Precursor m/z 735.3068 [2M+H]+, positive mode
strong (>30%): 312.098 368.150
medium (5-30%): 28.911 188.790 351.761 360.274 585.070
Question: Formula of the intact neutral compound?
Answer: C18H20F3N3O2
Question: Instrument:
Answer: Bruker timsTOF Pro 2
Question: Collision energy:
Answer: 40 eV
Question: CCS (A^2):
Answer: 246.4
